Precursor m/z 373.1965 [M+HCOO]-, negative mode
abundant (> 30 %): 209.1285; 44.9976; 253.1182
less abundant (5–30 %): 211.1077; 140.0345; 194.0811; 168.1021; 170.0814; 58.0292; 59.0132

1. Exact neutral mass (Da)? 328.1998
2. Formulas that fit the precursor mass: C19H30ClFO (+4.2 ppm), C16H28N2O5 (-4.6 ppm), C18H30FO2P (+4.7 ppm); 16 CHNOPSFCl formulas within 5 ppm
3. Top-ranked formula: C16H28N2O5
4. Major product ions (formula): 253.1182 C12H17N2O4-, 211.1077 C10H15N2O3-, 209.1285 C11H17N2O2-, 194.0811 C10H12NO3-, 170.0814 C8H12NO3-, 168.1021 C9H14NO2-, 140.0345 C6H6NO3-, 44.9976 CHO2-
5. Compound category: Carboxylic acids and derivatives / Amino acids, peptides, and analogues
6. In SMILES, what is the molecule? CCCC(NC(=O)OC(C)(C)C)C(OC(C)=O)C(=O)NC1CC1
7. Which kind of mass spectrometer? Orbitrap ID-X
8. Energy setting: NCE 15
